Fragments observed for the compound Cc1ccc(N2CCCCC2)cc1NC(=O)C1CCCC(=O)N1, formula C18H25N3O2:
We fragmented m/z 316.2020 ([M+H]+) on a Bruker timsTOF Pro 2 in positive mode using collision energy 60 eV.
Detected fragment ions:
#m/z (Th) | Height | label
98.0605 | 80 | C5H8NO+
106.0654 | 51 | C7H8N+
135.0924 | 64 | C8H11N2+
147.0923 | 52 | C9H11N2+
175.1244 | 100 | C11H15N2+
176.1309 | 66 | C11H16N2+
189.1390 | 69 | C12H17N2+
191.1548 | 52 | C12H19N2+
